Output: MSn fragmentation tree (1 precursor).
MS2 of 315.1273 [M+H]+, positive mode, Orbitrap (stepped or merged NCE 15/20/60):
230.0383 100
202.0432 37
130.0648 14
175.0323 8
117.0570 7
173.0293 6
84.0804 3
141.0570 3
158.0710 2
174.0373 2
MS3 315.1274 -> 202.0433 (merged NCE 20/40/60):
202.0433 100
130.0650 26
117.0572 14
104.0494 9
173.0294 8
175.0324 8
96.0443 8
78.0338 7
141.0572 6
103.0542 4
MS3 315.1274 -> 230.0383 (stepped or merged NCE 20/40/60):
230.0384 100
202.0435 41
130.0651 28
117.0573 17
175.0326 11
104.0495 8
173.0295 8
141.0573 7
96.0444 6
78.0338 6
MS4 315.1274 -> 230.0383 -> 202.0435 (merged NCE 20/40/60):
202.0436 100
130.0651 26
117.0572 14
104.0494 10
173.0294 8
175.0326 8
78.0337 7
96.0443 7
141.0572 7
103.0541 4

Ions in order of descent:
C16H19N4OS+ -(C6H11NO)-> C10H8N3S+
C16H19N4OS+ -(C5H11N)-> C11H8N3OS+ -(CO)-> C10H8N3S+
Q: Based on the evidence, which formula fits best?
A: C16H18N4OS
Q: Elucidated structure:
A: O=C(CSc1ccc(-c2ccccn2)nn1)N1CCCCC1
